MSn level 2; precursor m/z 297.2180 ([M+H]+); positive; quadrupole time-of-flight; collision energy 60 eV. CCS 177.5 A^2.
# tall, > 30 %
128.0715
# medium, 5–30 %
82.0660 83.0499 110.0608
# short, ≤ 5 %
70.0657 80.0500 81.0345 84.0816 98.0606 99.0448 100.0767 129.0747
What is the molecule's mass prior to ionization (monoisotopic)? 296.2100. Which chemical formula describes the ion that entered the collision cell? C16H29N2O3+. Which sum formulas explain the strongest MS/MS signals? 128.0715 C6H10NO2+; 110.0608 C6H8NO+; 82.0660 C5H8N+. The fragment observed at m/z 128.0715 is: C6H10NO2+. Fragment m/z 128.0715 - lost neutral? C10H19NO. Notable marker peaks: 70.0657 = pyrrolinium (proline/pyrrolidine immonium). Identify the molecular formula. C16H28N2O3. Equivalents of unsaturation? 4. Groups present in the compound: carboxylic acid; amide; tertiary amine; pyrrolidine. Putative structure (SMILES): CC(C)N(C(=O)CN1CCC(C(=O)O)C1)C1CCCCC1.
